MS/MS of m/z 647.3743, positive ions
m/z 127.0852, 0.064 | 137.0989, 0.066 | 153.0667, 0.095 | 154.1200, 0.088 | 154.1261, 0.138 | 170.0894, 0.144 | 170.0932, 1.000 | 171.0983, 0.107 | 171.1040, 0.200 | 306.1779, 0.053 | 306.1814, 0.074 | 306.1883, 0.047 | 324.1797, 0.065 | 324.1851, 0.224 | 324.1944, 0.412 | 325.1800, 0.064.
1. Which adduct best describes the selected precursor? [2M+H]+
2. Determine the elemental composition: C16H25N3O4
3. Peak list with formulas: 306.1814 C16H24N3O3+; 170.0932 C7H12N3O2+; 153.0667 C7H9N2O2+; 127.0852 C6H11N2O+
4. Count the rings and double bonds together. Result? 6
5. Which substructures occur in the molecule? carboxylic acid; urea
6. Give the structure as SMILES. CC(C)c1cc(NC(=O)NC(C)C2CC(C(=O)O)C2(C)C)no1
7. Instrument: Bruker timsTOF Pro 2
8. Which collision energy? 40 eV
